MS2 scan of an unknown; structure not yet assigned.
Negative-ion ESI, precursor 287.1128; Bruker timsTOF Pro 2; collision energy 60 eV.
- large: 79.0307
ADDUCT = [M-H]-
FORMULA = C12H15F3N4O
SMILES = C(N1CCCC(NC(=O)c2cncnc2)C1)C(F)(F)F
